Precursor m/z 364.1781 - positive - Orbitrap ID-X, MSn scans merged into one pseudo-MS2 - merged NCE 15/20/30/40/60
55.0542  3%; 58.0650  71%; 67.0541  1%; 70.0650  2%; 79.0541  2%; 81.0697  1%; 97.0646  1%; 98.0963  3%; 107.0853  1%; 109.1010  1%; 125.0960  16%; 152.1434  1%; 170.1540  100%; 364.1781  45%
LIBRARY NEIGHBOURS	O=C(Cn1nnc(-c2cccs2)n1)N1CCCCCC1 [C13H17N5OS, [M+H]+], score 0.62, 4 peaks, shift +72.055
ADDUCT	[M+H]+
FORMULA	C19H26ClN3O2
FRAGMENTS	170.1540 C10H20NO+, 125.0960 C8H13O+, 98.0963 C6H12N+, 58.0650 C3H8N+, 55.0542 C4H7+
SMILES	CC(C)C1(CO)CCCN(CCc2nc(-c3cccc(Cl)c3)no2)C1
